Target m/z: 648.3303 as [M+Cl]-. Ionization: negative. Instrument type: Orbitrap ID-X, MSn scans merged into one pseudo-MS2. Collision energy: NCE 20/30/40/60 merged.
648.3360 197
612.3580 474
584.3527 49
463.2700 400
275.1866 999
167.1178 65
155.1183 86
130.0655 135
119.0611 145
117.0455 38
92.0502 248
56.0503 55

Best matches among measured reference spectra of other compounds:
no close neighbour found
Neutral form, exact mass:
613.3628
Determine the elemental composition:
C36H47N5O4
Chemical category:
Carboxylic acids and derivatives / Amino acids, peptides, and analogues
Identified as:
indinavir
Inferred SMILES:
CC(C)(C)NC(=O)C1CN(Cc2cccnc2)CCN1CC(O)CC(Cc1ccccc1)C(=O)NC1c2ccccc2CC1O
